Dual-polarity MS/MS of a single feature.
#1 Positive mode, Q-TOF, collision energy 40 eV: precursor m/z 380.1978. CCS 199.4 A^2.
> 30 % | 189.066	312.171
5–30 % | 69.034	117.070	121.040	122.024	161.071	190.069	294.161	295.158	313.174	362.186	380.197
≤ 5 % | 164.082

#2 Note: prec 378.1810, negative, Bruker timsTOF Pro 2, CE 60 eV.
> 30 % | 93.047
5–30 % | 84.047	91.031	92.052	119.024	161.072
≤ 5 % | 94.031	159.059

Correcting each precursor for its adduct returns 379.1905 from 380.1978 as [M+H]+, 379.1883 from 378.1810 as [M-H]-.
Question: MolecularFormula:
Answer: C22H25N3O3
Question: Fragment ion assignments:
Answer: from the [M-H]- precursor, 161.072 C9H9N2O-; 119.024 C6H3N2O-; 93.047 C5H5N2-; 91.031 C5H3N2-; 84.047 C4H6NO-
Question: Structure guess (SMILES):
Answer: O=C(Nc1cc(C(=O)N2CCC(c3ccccc3)C(CO)C2)ccn1)C1CC1
